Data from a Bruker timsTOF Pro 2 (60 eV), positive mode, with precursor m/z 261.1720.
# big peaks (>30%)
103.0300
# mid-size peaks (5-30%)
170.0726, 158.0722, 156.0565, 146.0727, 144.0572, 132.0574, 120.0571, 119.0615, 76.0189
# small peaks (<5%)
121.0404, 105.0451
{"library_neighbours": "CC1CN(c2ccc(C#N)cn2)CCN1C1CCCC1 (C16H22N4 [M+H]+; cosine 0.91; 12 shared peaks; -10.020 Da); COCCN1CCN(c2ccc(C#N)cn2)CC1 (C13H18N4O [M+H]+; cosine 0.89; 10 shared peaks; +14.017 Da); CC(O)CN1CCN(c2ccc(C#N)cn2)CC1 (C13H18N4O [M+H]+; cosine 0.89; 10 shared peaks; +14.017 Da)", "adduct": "[M+H]+", "neutral_mass": "260.1637", "candidate_formulas": "C14H20N4O (+3.9 ppm), C14H28S2 (+5.7 ppm), C9H20F4N4 (+8.9 ppm), C13H24O5 (+9.0 ppm); 9 CHNOPSFCl formulas within 10 ppm", "formula": "C14H20N4O", "fragments": "146.0727 C8H8N3+; 144.0572 C8H6N3+; 120.0571 C6H6N3+; 103.0300 C6H3N2+; 76.0189 C5H2N+", "smiles": "N#Cc1ccc(N2CCN(CCOC)C(C)C2)nc1"}
